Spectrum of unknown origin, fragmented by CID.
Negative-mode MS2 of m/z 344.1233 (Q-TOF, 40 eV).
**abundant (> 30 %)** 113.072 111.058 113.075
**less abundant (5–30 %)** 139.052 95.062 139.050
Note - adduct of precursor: [M-H]-. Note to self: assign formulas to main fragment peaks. 113.072 C5H9N2O-. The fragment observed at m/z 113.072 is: C5H9N2O-. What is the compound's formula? C15H18F3N3O3. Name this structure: N-cyclopropyl-2-[({[4-methoxy-2-(trifluoromethyl)phenyl]methyl}carbamoyl)amino]acetamide. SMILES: COc1ccc(CNC(=O)NCC(=O)NC2CC2)c(C(F)(F)F)c1.
